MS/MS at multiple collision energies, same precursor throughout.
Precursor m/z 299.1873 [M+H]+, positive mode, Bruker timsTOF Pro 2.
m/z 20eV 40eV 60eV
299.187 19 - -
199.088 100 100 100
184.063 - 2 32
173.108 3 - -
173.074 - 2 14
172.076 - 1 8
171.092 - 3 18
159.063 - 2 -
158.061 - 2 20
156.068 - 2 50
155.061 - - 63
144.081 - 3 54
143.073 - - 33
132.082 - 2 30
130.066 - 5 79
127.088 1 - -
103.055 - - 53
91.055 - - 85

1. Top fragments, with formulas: 199.088 C12H11N2O+, 184.063 C11H8N2O+, 171.092 C11H11N2+, 156.068 C10H8N2+, 155.061 C10H7N2+, 91.055 C7H7+
2. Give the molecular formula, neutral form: C17H22N4O
3. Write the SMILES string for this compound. NCC1CCN(C(=O)c2cnn(-c3ccccc3C)c2C)C1
